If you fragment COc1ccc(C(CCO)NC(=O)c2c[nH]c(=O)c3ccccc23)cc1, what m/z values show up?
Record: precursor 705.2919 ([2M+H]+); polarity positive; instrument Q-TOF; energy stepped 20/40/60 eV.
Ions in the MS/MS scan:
* 121.065|31
* 135.081|21
* 147.081|6
* 165.091|100
* 189.066|3
* 353.150|54
CCS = 253.9
